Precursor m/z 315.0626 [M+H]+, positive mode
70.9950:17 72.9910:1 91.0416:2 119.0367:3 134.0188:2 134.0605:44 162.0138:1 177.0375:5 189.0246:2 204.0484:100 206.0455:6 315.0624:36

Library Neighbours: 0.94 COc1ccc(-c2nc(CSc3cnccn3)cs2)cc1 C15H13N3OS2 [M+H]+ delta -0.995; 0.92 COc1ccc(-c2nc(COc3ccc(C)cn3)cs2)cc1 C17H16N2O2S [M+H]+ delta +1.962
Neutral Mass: 314.0548
Candidate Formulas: C16H14N2OS2 (+1.8 ppm), C13H10ClF3N4 (+2.3 ppm), C11H9F3N6S (-2.6 ppm), C11H20FO3PS2 (-7.1 ppm), C10H16ClF5OS (+7.2 ppm); 83 CHNOPSFCl formulas within 10 ppm
Formula: C16H14N2OS2
Precursor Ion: C16H15N2OS2+
Fragments: 204.0484 C11H10NOS+
Groups: methoxy; thioether; benzene ring; pyridine; thiazole
Smiles: c1(-c2nc(CSc3ccccn3)cs2)ccc(OC)cc1
Instrument: Bruker timsTOF Pro 2
Collision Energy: 20/40/60 eV combined
Ccs: 168.1
